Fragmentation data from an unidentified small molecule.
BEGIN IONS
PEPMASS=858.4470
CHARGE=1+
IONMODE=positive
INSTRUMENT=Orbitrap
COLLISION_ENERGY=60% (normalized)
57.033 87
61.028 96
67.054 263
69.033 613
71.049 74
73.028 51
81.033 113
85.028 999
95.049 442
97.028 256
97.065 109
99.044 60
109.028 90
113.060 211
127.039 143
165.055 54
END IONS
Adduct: [M+NH4]+
Formula: C42H64O17
Smiles: COC1CC(OC2CCC3(C)C(=CCC4C3CCC3(C)C(C5=CC(=O)OC5)CCC43O)C2)OC(C)C1OC1OC(COC2OC(CO)C(O)C(O)C2O)C(O)C(O)C1O
